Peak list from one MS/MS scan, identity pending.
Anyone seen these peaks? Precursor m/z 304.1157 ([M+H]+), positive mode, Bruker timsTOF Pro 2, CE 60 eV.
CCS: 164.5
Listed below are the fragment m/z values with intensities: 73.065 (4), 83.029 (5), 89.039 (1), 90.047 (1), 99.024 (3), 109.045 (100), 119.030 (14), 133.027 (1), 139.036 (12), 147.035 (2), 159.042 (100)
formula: C14H16F3NO3
smiles: COC(=O)C(C)(C)NC(=O)Cc1ccc(C(F)(F)F)cc1
